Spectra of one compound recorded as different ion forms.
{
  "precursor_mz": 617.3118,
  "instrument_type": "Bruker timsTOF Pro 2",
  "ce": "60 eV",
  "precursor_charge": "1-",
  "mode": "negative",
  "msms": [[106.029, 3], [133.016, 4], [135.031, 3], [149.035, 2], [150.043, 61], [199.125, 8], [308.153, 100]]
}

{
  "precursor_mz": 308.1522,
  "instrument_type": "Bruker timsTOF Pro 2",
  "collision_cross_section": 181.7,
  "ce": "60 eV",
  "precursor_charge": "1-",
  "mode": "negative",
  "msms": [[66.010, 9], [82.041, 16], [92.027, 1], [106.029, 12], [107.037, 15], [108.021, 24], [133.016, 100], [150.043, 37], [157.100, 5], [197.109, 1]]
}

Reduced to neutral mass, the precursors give 309.1595 from 617.3118 as [2M-H]-; 309.1595 from 308.1522 as [M-H]-.
{"formula": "C17H19N5O", "fragments": "from the [2M-H]- precursor, 308.153 C17H18N5O-, 150.043 C5H4N5O-, 135.031 C5H3N4O-, 133.016 C5HN4O-", "smiles": "CC(C)c1ccc2c(c1)C(Nc1nc(=O)c3cn[nH]c3[nH]1)CC2"}
